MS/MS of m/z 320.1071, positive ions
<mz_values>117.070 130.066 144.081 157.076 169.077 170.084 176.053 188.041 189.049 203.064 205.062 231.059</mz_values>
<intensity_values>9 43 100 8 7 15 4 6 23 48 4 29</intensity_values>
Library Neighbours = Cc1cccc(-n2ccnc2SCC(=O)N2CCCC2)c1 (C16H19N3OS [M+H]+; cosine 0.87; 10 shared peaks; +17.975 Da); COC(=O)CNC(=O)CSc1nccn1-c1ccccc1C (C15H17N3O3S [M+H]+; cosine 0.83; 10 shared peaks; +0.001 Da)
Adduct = [M+H-H2O]+
Formula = C15H19N3O4S
Fragments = 144.081 C10H10N+; 130.066 C9H8N+; 117.070 C9H9+
Smiles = CCC(Cc1ccc(NS(=O)(=O)c2cnn(C)c2)cc1)C(=O)O
Instrument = Bruker timsTOF Pro 2
Collision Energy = 40 eV
Ccs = 173.0
